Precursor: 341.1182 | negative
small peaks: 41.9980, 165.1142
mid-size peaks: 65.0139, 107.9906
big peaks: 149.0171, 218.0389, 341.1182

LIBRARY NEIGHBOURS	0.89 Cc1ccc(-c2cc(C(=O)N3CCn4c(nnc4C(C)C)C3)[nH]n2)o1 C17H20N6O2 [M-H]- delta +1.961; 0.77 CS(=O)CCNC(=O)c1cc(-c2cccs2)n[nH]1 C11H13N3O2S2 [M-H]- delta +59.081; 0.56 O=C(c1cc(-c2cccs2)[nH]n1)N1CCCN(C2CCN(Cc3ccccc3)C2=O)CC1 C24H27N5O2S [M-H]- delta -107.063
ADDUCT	[M-H]-
FORMULA	C16H18N6OS
FRAGMENTS	218.0389 C10H8N3OS-; 149.0171 C7H5N2S-; 65.0139 C3HN2-
NAME	5-[3-(PROPAN-2-YL)-5H,6H,7H,8H-[1,2,4]TRIAZOLO[4,3-A]PYRAZINE-7-CARBONYL]-3-(THIOPHEN-2-YL)-1H-PYRAZOLE
SMILES	CC(C)c1nnc2n1CCN(C(=O)c1cc(-c3cccs3)[nH]n1)C2
INSTRUMENT	Orbitrap ID-X
COLLISION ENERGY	stepped or merged NCE 20/30/60
